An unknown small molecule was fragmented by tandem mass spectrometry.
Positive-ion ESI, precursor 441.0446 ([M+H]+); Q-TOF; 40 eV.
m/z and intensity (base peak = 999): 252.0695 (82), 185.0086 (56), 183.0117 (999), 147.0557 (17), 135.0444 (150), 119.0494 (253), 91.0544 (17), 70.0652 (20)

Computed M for [M+H]+: 441.0446 - 1.0073 = 440.0373
Elemental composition C19H18Cl2N2O4S (+2.0 ppm, RDBE 11), picked from 382 formulas within 10 ppm.
With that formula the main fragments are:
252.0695 C12H14NO3S+, loss of C7H5Cl2NO
183.0117 C8H7O3S+, loss of C11H12Cl2N2O
119.0494 C8H7O+, loss of C11H12Cl2N2O3S
Which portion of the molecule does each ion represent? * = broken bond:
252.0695 *C1CCCN1S(=O)(=O)c1ccc2c(c1)CCO2
183.0117 *S(=O)(=O)c1ccc2c(c1)CCO2
119.0494 *c1ccc2c(c1)CCO2
So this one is N-(2,5-dichlorophenyl)-1-(2,3-dihydro-1-benzofuran-5-sulfonyl)pyrrolidine-2-carboxamide, C19H18Cl2N2O4S, with SMILES O=C(Nc1cc(Cl)ccc1Cl)C1CCCN1S(=O)(=O)c1ccc2c(c1)CCO2.
